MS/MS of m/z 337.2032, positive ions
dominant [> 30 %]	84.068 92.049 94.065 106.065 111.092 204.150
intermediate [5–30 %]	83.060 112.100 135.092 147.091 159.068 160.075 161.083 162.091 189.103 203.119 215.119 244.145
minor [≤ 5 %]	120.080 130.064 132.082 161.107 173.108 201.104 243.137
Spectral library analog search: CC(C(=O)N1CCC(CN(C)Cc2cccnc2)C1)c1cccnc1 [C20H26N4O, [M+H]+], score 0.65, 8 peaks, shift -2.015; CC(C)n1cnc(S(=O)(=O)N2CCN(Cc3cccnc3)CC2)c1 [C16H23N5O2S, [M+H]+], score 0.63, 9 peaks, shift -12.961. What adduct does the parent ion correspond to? [M+H]+. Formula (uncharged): C20H24N4O. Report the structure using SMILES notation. O=C1C(N2CCN(Cc3cccnc3)CC2)CCN1c1ccccc1. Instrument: Bruker timsTOF Pro 2. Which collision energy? 40 eV. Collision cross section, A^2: 179.6.
